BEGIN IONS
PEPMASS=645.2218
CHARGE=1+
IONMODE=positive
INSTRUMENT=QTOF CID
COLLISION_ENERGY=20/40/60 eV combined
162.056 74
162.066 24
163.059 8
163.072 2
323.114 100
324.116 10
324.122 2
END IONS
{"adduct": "[2M+H]+", "formula": "C17H14N4O3", "smiles": "Cc1oc(-c2ccco2)nc1COc1cccc(-n2cncn2)c1"}
